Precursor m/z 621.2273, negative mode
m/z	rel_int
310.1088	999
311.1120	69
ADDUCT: [2M-H]-
NEUTRAL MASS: 311.1169
FORMULA: C15H18FNO5
INSTRUMENT: Bruker timsTOF Pro 2
COLLISION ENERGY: 20 eV
CCS: 237.3
